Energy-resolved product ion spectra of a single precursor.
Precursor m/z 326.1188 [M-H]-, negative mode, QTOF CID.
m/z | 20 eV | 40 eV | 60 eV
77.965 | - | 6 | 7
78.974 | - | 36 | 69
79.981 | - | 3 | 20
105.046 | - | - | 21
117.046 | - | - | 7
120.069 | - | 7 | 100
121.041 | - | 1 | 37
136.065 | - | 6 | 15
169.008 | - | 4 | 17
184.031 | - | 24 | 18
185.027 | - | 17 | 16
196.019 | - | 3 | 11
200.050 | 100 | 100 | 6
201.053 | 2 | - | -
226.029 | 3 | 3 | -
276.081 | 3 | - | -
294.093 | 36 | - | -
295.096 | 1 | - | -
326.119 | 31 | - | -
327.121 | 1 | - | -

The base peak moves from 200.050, C7H10N3O2S-, at the lowest energy to 120.069, C7H8N2-, at the highest.
1. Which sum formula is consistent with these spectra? C14H21N3O4S
2. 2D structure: NS(=O)(=O)c1ccc(NC)c(NC(=O)CC2(OC)CCC2)c1
